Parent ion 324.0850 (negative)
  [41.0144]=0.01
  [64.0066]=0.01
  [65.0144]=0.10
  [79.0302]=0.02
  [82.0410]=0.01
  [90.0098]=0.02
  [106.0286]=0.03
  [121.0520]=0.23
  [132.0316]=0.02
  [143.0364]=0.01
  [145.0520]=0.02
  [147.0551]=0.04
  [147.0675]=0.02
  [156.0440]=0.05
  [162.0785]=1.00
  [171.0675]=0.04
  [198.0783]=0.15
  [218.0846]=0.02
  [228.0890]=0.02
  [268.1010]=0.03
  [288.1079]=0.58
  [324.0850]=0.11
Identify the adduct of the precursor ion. [M+Cl]-. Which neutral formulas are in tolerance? C7H20ClN5O5 (+1.0 ppm), C11H14F3N5O (+1.9 ppm), C10H19ClF3N3O (-4.4 ppm), C13H23NO2S2 (-4.9 ppm); 13 CHNOPSFCl formulas within 5 ppm. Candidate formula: C11H14F3N5O. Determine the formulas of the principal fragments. 288.1079 C11H13F3N5O-; 162.0785 C7H8N5-; 156.0440 C8H4N4-. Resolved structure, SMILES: Cc1nc(NC(CO)CC(F)(F)F)c2cnn(C)c2n1. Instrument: Orbitrap ID-X, MSn scans merged into one pseudo-MS2. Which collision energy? merged NCE 15/20/40/60.
